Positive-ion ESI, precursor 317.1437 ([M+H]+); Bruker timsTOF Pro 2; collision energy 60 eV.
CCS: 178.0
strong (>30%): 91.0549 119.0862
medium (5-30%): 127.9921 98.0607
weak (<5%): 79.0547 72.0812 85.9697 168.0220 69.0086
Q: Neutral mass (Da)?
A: 316.1358
Q: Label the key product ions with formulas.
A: 127.9921 C3H2N3OS+, 119.0862 C9H11+, 98.0607 C5H8NO+
Q: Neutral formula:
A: C16H20N4OS
Q: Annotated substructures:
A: urea; benzene ring; pyrrolidine
Q: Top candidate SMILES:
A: CC(C)(c1ccccc1)c1nnc(NC(=O)N2CCCC2)s1
